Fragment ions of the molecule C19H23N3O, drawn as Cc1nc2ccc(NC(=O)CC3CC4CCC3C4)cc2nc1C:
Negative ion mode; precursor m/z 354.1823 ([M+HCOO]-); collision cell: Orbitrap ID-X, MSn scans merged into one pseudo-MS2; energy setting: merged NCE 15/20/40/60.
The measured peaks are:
{"moz": [44.9975, 172.0871, 308.1753],
 "h": [85, 552, 999]}
